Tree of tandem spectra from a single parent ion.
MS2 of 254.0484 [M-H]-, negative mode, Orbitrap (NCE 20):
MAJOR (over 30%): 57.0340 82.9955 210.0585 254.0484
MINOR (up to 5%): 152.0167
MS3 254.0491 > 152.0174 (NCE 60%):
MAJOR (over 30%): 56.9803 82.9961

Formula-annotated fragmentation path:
C11H12NO4S- -(C4H6O3)-> C7H6NOS-
- Identify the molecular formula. C11H13NO4S
- Best-matching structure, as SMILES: C(C(=O)O)C1COCCN1C(=O)c1cccs1
